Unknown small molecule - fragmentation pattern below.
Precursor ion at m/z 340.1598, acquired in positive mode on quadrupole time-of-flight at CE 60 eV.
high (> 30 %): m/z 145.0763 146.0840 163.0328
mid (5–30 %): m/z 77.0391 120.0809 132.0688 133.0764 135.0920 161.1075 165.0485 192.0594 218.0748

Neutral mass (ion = [M+H]+): 340.1598 - 1.0073 = 339.1525 Da.
At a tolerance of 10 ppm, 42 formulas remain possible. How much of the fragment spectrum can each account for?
C15H22FN5OS -1.1 ppm, 100%
C18H21N5S +2.2 ppm, 100%
C17H26ClN3S -3.2 ppm, 100%
C17H23ClFN3O +3.4 ppm, 100%
C15H25N5S2 -7.7 ppm, 100%
C15H25N5S2 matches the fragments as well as C18H21N5S; still, the formula is C18H21N5S (+2.2 ppm, RDBE 11).
Peak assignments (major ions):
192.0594 C9H10N3S+, loss of C9H12N2
163.0328 C8H7N2S+, loss of C10H15N3
161.1075 C10H13N2+, loss of C8H9N3S
146.0840 C9H10N2+, loss of C9H12N3S
145.0763 C9H9N2+, loss of C9H13N3S
135.0920 C8H11N2+, loss of C10H11N3S
132.0688 C8H8N2+, loss of C10H14N3S
Conclusion: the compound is Cc1nccc(C2CCCN(c3nc(C)nc4scc(C)c34)C2)n1, formula C18H21N5S.
